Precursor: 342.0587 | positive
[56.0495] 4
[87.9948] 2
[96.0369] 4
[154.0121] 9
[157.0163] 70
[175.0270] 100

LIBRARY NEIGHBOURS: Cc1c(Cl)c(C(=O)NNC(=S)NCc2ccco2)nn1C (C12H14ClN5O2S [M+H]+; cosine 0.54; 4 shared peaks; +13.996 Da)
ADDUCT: [M+H]+
FORMULA: C13H13ClFN5OS
RDBE: 9
SMILES: Cc1c(Cl)c(C(=O)NNC(=S)Nc2ccc(F)cc2)nn1C
NAME: 2-[(4-chloro-1,5-dimethyl-1H-pyrazol-3-yl)carbonyl]-N-(4-fluorophenyl)hydrazinecarbothioamide
INSTRUMENT: Orbitrap ID-X
COLLISION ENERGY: 60% (normalized)
